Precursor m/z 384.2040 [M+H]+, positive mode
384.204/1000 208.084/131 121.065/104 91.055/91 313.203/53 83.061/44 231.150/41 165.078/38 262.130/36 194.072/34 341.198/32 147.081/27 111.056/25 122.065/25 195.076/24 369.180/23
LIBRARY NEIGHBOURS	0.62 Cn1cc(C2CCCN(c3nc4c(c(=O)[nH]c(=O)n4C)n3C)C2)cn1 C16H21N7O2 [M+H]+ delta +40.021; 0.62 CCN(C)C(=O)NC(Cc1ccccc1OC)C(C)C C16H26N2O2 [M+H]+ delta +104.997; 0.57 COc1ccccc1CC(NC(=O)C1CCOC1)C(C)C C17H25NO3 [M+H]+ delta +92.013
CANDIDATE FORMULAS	C20H25N5O3 (+2.6 ppm), C15H34ClN5S2 (+6.0 ppm), C10H26ClF4N9 (+8.2 ppm); 52 CHNOPSFCl formulas within 10 ppm
FORMULA	C20H25N5O3
FRAGMENTS	262.130 C12H16N5O2+; 208.084 C8H10N5O2+; 121.065 C8H9O+; 91.055 C7H7+
DIAGNOSTIC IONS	91.055 = benzyl/tropylium
SMILES	COc1ccccc1CC1CCN(c2nc3c(c(=O)[nH]c(=O)n3C)n2C)CC1
INSTRUMENT	Bruker timsTOF Pro 2
COLLISION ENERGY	stepped 20/40/60 eV
CCS	197.3
